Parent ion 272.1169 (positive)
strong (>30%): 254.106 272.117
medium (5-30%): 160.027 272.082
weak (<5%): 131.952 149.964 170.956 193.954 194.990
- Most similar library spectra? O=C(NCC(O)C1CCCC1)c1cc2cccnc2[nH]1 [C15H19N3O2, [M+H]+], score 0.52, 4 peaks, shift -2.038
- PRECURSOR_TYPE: [M+H]+
- Neutral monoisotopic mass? 271.1088
- Write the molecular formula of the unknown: C12H18ClN3O2
- Fragment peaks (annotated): 254.106 C12H17ClN3O+; 160.027 C5H7ClN3O+
- Functional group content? alcohol, methoxy, pyrimidine, aryl chloride
- Canonical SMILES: COc1ncc(Cl)c(NCC2(O)CCCCC2)n1
- Instrument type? Orbitrap ID-X
- CE: NCE 20
